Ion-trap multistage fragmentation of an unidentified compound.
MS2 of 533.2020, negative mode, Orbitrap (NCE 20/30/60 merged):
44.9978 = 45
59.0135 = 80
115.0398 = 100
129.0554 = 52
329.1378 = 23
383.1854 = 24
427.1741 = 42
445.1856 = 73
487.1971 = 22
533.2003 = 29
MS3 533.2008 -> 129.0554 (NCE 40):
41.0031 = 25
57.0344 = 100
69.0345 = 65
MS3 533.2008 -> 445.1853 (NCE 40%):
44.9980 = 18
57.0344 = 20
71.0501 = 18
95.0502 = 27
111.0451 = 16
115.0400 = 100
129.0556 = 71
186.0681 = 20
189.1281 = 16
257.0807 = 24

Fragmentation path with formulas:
C27H33O11- -(C21H24O8)-> C6H9O3-
C27H33O11- -(C3H4O3)-> C24H29O8-
Question: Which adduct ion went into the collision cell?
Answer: [M+HCOO]-
Question: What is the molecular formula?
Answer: C26H32O9
Question: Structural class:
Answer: Prenol lipids / Triterpenoids
Question: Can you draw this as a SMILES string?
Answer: CC1(C)OC(=O)CC(O)C2(C)C1CC(=O)C1(C)C2C(O)CC2(C)C(c3ccoc3)OC(=O)C3OC321
Question: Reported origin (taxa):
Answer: Clausena excavata
